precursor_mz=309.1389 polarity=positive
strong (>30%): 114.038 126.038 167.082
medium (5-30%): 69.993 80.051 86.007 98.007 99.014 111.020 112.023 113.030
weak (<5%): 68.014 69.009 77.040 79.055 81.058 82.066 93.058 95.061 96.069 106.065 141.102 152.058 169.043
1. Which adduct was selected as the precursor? [M+H]+
2. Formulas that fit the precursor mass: C12H25N2O3PS (-2.4 ppm), C14H26ClO3P (+2.6 ppm), C14H20N4O2S (+3.0 ppm); 34 CHNOPSFCl formulas within 10 ppm
3. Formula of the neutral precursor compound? C14H20N4O2S
4. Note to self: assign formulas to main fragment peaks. 167.082 C8H11N2O2+; 126.038 C6H8NS+; 114.038 C5H8NS+
5. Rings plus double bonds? 7
6. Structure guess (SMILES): CC(CNC(=O)Nc1cc(C(C)(C)C)on1)c1nccs1
7. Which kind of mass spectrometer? Bruker timsTOF Pro 2
8. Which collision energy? 60 eV
9. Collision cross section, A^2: 178.6
